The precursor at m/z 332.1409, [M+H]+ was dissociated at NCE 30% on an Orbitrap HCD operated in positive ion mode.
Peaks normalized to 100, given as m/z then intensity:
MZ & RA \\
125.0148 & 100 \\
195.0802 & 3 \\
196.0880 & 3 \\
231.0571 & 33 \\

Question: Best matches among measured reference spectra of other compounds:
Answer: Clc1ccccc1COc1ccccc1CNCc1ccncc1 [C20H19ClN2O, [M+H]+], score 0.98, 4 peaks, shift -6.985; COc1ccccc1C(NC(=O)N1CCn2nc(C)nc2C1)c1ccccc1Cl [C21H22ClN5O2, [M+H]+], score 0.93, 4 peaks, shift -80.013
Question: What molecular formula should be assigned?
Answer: C19H22ClNO2
Question: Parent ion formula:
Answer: C19H23ClNO2+
Question: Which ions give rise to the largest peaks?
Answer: 231.0571 C14H12ClO+, 125.0148 C7H6Cl+
Question: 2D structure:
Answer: Clc1ccc(COc2ccccc2CNCC2CCCO2)cc1
Question: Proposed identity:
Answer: N-{2-[(4-chlorobenzyl)oxy]benzyl}-N-(tetrahydro-2-furanylmethyl)amine
